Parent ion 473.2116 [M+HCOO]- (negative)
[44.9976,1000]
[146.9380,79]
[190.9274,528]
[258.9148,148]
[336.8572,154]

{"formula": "C22H26F2N6O", "precursor_ion": "C23H27F2N6O3-", "instrument": "Orbitrap ID-X", "collision_energy": "NCE 15%"}
